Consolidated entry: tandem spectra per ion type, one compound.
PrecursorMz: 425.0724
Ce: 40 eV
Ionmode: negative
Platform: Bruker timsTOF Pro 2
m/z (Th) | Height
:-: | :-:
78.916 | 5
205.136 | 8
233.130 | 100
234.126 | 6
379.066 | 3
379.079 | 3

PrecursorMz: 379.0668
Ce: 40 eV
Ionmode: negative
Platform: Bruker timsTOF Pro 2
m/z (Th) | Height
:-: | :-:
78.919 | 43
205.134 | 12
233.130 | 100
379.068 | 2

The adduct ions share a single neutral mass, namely 380.0742 from 425.0724 as [M+HCOO]-, 380.0741 from 379.0668 as [M-H]-.
{"formula": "C17H21BrN2O3", "fragments": "from the [M-H]- precursor, 233.130 C13H17N2O2-; 205.134 C12H17N2O-; 78.919 Br-", "smiles": "O=C(CNC(=O)c1ccc(Br)o1)NC12CC3CC(CC(C3)C1)C2"}
